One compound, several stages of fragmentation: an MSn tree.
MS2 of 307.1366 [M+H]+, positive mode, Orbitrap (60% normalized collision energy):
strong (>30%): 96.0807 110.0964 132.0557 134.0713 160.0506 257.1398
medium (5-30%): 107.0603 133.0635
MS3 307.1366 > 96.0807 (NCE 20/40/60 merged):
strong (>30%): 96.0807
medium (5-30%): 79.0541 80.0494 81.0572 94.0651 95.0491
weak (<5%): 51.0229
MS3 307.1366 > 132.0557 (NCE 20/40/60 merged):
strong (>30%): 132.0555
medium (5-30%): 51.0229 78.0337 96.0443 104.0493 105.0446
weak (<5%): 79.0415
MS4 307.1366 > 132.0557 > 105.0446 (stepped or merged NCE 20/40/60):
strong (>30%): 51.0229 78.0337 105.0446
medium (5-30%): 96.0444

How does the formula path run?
C15H17F2N4O+ -(C9H7F2N3O)-> C6H10N+
C15H17F2N4O+ -(C8H11F2NO)-> C7H6N3+ -(CHN)-> C6H5N2+
FORMULA	C15H16F2N4O
SMILES	O=C(Cn1ncc2ncccc21)N1CCC2(CC1)CC2(F)F
